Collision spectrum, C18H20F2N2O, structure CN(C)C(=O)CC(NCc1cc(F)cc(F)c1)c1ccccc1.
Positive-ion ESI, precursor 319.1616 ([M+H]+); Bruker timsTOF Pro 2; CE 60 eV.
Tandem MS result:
Strong at m/z 127.036 [C7H5F2+].
Medium at m/z 72.044 [C3H6NO+]	101.020	107.030 [C7H4F+].
Weak at m/z 134.097 [C9H12N+].
Collision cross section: 176.7
